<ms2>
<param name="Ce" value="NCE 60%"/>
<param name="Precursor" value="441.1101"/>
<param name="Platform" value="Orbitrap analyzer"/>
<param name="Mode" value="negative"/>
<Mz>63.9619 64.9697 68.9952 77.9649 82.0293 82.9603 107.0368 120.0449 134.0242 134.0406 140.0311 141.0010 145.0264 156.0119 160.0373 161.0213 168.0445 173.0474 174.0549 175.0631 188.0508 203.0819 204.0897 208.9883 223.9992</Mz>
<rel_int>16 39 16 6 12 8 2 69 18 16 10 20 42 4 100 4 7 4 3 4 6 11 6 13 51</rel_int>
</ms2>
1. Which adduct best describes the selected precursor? [M-H]-
2. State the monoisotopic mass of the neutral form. 442.1174
3. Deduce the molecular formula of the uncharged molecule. C20H21F3N2O4S
4. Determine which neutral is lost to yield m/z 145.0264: C13H16N2O4S
5. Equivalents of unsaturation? 10
6. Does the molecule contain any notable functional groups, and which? lactam; sulfonamide; benzene ring; trifluoromethyl
7. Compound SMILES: CCOc1ccc(N2CC(CNS(=O)(=O)c3ccccc3C(F)(F)F)CC2=O)cc1
